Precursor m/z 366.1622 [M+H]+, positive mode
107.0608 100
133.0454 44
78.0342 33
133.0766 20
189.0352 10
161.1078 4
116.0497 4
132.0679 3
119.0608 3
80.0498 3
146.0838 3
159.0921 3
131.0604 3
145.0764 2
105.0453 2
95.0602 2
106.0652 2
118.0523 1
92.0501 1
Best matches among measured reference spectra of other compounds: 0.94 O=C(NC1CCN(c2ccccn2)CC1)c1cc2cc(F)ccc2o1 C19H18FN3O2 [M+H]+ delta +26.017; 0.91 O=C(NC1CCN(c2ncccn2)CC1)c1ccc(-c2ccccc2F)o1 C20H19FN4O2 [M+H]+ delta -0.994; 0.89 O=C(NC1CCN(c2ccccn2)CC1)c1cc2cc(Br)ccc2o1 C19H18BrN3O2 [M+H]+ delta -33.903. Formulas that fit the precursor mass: C10H23ClF3N7O2 (-1.3 ppm), C21H20FN3O2 (+2.7 ppm), C12H23F4N3O5 (-6.7 ppm); 70 CHNOPSFCl formulas within 10 ppm. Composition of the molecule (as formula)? C21H20FN3O2. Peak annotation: 189.0352 C11H6FO2+, 161.1078 C10H13N2+, 133.0454 C9H6F+, 132.0679 C8H8N2+, 119.0608 C7H7N2+, 116.0497 C8H6N+, 107.0608 C6H7N2+, 78.0342 C5H4N+. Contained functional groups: amide; benzene ring; pyridine; piperidine; furan; aryl fluoride. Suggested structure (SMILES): O=C(NC1CCN(c2ccccn2)CC1)c1ccc(-c2ccccc2F)o1. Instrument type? Bruker timsTOF Pro 2. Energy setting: 60 eV. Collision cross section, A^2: 191.4.
